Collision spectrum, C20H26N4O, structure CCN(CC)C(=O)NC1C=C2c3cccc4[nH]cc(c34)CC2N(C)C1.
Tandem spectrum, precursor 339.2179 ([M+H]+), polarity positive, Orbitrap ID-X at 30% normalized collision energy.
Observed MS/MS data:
m/z       相対強度 (%)
-------------------
180.0806  3
192.0805  10
194.0962  2
221.1073  19
223.1228  100
266.1287  3
